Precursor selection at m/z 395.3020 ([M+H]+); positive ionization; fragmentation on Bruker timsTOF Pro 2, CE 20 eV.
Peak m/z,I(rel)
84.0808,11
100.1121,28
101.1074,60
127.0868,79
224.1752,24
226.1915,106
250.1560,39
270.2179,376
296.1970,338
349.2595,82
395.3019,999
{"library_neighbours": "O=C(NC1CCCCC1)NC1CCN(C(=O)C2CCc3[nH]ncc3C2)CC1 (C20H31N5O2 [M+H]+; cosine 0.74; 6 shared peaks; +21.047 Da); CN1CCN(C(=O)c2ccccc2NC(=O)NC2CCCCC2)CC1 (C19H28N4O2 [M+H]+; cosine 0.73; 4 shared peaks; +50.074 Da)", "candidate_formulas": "C21H38N4O3 (+0.8 ppm), C19H40F2N4S (+1.4 ppm), C19H43N2O4P (-3.4 ppm), C20H42O7 (+4.2 ppm), C19H35FN8 (-5.4 ppm); 21 CHNOPSFCl formulas within 10 ppm", "formula": "C21H38N4O3", "name": "rac-4-[(cyclohexylcarbamoyl)amino]-N-[(1R,2R)-2-ethoxycyclohexyl]piperidine-1-carboxamide", "smiles": "CCOC1CCCCC1NC(=O)N1CCC(NC(=O)NC2CCCCC2)CC1"}
